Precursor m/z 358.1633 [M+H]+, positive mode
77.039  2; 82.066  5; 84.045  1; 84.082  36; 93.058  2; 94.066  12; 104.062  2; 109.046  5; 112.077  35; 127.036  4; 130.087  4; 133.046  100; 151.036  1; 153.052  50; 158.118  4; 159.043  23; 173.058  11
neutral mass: 357.1552
formula: C18H22F3NO3
fragments: 173.058 C9H8F3+; 159.043 C8H6F3+; 112.077 C6H10NO+; 84.082 C5H10N+; 82.066 C5H8N+
rdbe: 7
smiles: CCOC(=O)C1CCN(C(=O)CCc2cccc(C(F)(F)F)c2)CC1
instrument: Bruker timsTOF Pro 2
collision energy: 60 eV
ccs: 181.1
